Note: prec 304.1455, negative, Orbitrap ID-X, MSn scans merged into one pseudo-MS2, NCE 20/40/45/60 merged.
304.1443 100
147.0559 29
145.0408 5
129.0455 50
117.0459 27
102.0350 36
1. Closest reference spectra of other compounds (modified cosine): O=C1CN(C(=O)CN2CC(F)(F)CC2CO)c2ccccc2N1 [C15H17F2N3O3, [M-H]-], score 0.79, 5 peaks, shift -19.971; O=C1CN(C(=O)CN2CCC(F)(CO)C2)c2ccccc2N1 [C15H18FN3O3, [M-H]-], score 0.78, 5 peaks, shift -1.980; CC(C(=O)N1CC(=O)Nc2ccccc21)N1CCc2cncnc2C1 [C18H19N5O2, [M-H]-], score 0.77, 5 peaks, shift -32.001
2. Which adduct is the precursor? [M-H]-
3. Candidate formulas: C19H19N3O (-0.1 ppm), C11H21ClFN7 (-1.1 ppm), C11H23N5O3S (+2.0 ppm), C7H22F2N7O2P (-4.2 ppm); 11 CHNOPSFCl formulas within 5 ppm
4. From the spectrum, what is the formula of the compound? C19H19N3O
5. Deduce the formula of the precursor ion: C19H18N3O-
6. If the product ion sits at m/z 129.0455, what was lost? C11H13NO
7. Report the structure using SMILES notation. CCCCc1ccc(NC(=O)c2ccc3nccnc3c2)cc1
